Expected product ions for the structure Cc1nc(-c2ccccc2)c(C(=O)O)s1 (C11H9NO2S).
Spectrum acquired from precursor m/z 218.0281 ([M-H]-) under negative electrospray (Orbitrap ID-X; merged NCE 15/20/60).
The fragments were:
133.0113 / 100
174.0379 / 57
56.9799 / 8
